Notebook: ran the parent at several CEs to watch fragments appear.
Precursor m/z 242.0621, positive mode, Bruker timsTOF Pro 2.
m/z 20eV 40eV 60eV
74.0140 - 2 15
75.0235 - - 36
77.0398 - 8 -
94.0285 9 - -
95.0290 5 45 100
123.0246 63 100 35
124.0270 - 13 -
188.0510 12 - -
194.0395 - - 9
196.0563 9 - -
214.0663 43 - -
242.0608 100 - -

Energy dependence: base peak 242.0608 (C14H9FNO2+) at low CE -> 95.0290 (C6H4F+) at high CE.
1. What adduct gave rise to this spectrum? [M+H-H2O]+
2. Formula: C14H10FNO3
3. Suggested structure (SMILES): O=C(O)c1cccc(NC(=O)c2ccc(F)cc2)c1
4. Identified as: 3-(4-fluorobenzamido)benzoic acid
